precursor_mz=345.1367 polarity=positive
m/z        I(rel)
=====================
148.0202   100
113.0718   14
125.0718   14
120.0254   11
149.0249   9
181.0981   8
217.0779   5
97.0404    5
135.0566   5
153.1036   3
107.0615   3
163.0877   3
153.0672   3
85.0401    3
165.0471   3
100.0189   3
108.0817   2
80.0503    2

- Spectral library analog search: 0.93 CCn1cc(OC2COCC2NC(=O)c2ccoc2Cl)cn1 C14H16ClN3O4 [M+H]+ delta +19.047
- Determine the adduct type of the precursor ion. [M+H]+
- Candidate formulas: C16H25Cl2F3 (+2.6 ppm), C17H17FN4O3 (+2.8 ppm), C12H23F2N2O5P (-5.4 ppm), C12H26ClN2O5P (+7.7 ppm), C16H25ClN2O2S (-9.0 ppm); 72 CHNOPSFCl formulas within 10 ppm
- Chemical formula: C17H17FN4O3
- Major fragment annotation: 217.0779 C12H10FN2O+, 148.0202 C8H3FNO+, 120.0254 C7H3FN+, 113.0718 C5H9N2O+
- Connectivity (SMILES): c1c(C(=O)NC2COCC2Oc2cnn(CC)c2)ccc(F)c1C#N
- MS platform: Bruker timsTOF Pro 2
- Energy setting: 40 eV
- CCS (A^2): 181.8
